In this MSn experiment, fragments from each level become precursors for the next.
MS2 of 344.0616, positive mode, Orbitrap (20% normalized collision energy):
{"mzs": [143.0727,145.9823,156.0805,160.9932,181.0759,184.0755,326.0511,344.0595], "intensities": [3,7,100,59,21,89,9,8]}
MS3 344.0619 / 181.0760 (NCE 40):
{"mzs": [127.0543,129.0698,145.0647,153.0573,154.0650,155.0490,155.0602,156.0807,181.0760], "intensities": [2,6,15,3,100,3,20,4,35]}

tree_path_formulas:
C17H15ClN3OS+, minus C5H6ClNOS gives C12H9N2+
Question: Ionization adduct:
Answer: [M+H]+
Question: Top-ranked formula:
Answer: C17H14ClN3OS
Question: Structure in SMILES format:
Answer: O=C(CNc1cccc2ccccc12)NN=Cc1ccc(Cl)s1
